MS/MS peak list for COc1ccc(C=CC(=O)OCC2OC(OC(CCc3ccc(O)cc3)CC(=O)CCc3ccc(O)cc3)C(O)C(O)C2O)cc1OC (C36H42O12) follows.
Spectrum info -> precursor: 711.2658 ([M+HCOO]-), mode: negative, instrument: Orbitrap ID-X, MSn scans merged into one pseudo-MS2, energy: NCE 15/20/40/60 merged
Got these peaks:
41.0031	9
83.0502	100
103.0553	3
134.0373	5
149.0607	5
189.0919	7
205.0864	2
206.0578	6
207.0656	7
221.0812	3
249.0756	5
295.1321	39
